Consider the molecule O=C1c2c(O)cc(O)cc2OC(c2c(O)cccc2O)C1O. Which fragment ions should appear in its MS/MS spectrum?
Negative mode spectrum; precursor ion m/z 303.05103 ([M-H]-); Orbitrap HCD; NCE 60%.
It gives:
S [> 30 %]: 57.03421, 123.04492 [C7H7O2-], 125.02408 [C6H5O3-], 149.02417 [C8H5O3-]
M [5–30 %]: 41.00297 [C2HO-], 65.00295, 83.01354, 107.01356 [C6H3O2-], 121.02927 [C7H5O2-], 130.04211 [C9H6O-], 133.02928 [C8H5O2-], 165.05537 [C9H9O3-], 175.03967, 177.01897 [C9H5O4-]
W [≤ 5 %]: 63.02369 [C5H3-], 147.04491 [C9H7O2-]
